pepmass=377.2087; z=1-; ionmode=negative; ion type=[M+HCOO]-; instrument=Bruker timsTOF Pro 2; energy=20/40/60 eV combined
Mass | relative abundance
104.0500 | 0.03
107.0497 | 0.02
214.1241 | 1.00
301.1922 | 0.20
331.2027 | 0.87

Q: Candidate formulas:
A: C19H28N2O3 (+1.5 ppm), C9H26F2N8O3 (+2.7 ppm), C17H33O4P (-3.5 ppm), C14H26F2N6O (-9.4 ppm); 18 CHNOPSFCl formulas within 10 ppm
Q: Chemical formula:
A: C19H28N2O3
Q: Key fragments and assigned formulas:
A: 331.2027 C19H27N2O3-; 301.1922 C18H25N2O2-; 214.1241 C14H16NO-
Q: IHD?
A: 7
Q: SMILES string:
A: c1cccc(C(CO)NC(=O)CC2(N3CCOCC3)CCCC2)c1
